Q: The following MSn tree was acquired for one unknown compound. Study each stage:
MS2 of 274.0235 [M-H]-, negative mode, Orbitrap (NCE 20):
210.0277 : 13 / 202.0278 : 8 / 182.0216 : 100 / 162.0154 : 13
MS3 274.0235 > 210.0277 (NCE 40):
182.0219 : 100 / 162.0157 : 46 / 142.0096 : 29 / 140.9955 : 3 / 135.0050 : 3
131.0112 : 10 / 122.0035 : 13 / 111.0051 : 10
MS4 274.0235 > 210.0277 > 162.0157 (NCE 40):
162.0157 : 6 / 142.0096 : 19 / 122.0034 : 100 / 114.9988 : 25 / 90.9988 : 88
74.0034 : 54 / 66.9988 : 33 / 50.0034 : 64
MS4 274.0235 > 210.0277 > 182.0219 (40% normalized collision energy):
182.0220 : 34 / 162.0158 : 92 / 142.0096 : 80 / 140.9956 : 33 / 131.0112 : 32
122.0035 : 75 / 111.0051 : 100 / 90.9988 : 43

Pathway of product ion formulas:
C10H4F4N3O2- -(CHFO2)-> C9H3F3N3- -(FHN2)-> C9H2F2N-
C10H4F4N3O2- -(CHFO2)-> C9H3F3N3- -(N2)-> C9H3F3N-
Assigned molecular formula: C10H5F4N3O2
Annotation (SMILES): O=C(O)c1nnn(-c2ccccc2F)c1C(F)(F)F
Annotated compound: 1-(2-fluorophenyl)-5-(trifluoromethyl)-1H-1,2,3-triazole-4-carboxylic acid
